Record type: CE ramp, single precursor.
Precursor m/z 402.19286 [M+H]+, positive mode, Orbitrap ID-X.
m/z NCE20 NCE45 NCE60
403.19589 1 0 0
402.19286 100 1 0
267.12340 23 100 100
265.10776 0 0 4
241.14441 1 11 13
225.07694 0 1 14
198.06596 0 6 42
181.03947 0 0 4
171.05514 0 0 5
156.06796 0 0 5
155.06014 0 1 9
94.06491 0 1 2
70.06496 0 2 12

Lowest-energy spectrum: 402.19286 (C23H24N5O2+) on top. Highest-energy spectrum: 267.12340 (C15H15N4O+) on top.
Key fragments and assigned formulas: 267.12340 C15H15N4O+, 241.14441 C14H17N4+, 225.07694 C12H9N4O+, 198.06596 C11H8N3O+, 70.06496 C4H8N+. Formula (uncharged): C23H23N5O2. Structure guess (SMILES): CC(=O)c1cccc(NC(=O)Nc2cccc(-c3ccc(N4CCCC4)nn3)c2)c1. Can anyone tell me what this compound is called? 3-(3-ACETYLPHENYL)-1-{3-[6-(PYRROLIDIN-1-YL)PYRIDAZIN-3-YL]PHENYL}UREA.
